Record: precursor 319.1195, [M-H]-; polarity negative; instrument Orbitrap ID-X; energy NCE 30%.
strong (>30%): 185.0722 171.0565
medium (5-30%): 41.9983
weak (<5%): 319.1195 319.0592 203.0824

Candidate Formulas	C9H22ClFN4O5 (+1.6 ppm), C18H16N4O2 (-1.7 ppm), C12H21ClF4N2O (-3.4 ppm), C13H24F4S2 (+3.8 ppm), C11H22F2O8 (-4.7 ppm); 26 CHNOPSFCl formulas within 5 ppm
Formula	C18H16N4O2
Diagnostic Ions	41.9983 = cyanate
Smiles	Cc1cccnc1NC(=O)Cn1cnc(-c2ccccc2)cc1=O
